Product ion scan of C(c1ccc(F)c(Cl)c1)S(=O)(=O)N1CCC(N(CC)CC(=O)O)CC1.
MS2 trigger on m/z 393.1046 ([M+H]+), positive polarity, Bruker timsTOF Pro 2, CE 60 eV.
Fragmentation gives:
143.007  100
107.030  6
108.038  3
